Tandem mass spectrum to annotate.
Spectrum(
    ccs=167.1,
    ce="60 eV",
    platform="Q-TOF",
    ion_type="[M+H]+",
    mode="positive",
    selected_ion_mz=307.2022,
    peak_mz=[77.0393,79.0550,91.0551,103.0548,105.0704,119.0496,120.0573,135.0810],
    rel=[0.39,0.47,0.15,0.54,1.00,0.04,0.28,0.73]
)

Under [M+H]+, neutral M equals 307.2022 - 1.0073 = 306.1949 Da.
There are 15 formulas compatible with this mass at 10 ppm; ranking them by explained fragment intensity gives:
C17H26N2O3 +1.9 ppm, 96%
C15H23FN6 -6.2 ppm, 67%
C11H27N6O2P +5.3 ppm, 28%
C10H23FN8O2 +6.9 ppm, 21%
C12H24F2N6O -9.9 ppm, 21%
Formula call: C17H26N2O3 | +1.9 ppm | RDBE 6
Annotated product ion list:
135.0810 C9H11O+, loss of C8H16N2O2
120.0573 C8H8O+, loss of C9H19N2O2
119.0496 C8H7O+, loss of C9H20N2O2
105.0704 C8H9+, loss of C9H18N2O3
103.0548 C8H7+, loss of C9H20N2O3
91.0551 C7H7+, loss of C10H20N2O3; benzyl/tropylium
79.0550 C6H7+, loss of C11H20N2O3
77.0393 C6H5+, loss of C11H22N2O3; phenyl
Matched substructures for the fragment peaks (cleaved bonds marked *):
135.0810 *CCc1ccc(OC)cc1
120.0573 *Cc1ccc(OC)cc1
119.0496 *Cc1ccc(OC)cc1
105.0704 *CCc1ccc(*)cc1
The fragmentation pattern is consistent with COc1ccc(CCN2CCC(N(C)CC(=O)O)CC2)cc1, formula C17H26N2O3.
